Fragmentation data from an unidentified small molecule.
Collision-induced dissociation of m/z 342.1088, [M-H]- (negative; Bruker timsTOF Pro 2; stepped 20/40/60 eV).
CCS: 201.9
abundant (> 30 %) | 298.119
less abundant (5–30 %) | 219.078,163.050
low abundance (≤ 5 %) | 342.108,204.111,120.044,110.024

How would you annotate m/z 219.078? C11H11N2O3-. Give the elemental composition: C17H17N3O5. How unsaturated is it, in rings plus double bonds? 11. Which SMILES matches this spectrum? C1CN(C(=O)c2ccoc2)CCC1NC(=O)c1cccc(C(=O)O)n1.
